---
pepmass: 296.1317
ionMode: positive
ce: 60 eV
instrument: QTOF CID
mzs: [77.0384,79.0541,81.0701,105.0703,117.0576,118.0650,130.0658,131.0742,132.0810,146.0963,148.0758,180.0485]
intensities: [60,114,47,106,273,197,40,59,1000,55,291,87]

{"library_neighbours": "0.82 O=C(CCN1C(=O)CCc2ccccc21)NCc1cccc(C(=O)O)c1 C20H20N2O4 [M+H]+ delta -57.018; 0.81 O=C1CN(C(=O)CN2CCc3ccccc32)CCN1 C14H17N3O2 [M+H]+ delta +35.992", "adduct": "[M+H]+", "formula": "C15H21NO3S", "fragments": "132.0810 C9H10N+, 118.0650 C8H8N+, 117.0576 C8H7N+", "smiles": "Cc1cccc2c1N(S(=O)(=O)CCC1CCCO1)CC2"}
